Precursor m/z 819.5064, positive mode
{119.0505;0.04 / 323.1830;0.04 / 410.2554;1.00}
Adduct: [2M+H]+
Neutral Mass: 409.2478
Formula: C23H31N5O2
Fragments: 410.2554 C23H32N5O2+; 119.0505 C8H7O+
Groups: amide, tertiary amine, benzene ring, morpholine
Name: 4-[(2-{3-cyclopentyl-8-methyl-5H,6H,7H,8H-[1,2,4]triazolo[4,3-a]pyrazine-7-carbonyl}phenyl)methyl]morpholine
Smiles: CC1c2nnc(C3CCCC3)n2CCN1C(=O)c1ccccc1CN1CCOCC1
Instrument: Bruker timsTOF Pro 2
Collision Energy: 20 eV
Ccs: 279.3
